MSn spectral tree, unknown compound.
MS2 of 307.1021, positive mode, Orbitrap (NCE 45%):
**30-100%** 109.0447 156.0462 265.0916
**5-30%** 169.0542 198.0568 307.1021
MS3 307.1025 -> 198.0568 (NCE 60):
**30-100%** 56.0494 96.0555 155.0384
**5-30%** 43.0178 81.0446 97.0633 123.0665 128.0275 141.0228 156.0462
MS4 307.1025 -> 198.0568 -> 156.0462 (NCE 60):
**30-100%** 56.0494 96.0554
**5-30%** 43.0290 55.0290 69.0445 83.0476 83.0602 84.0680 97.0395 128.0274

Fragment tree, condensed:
C14H16FN4OS+ -(C7H6F)-> C7H10N4OS+ -(C2H2O)-> C5H8N4S+
- So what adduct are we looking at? [M+H]+
- Predicted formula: C14H15FN4OS
- Canonical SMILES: CC(=O)N1CCCn2c(SCc3ccc(F)cc3)nnc21
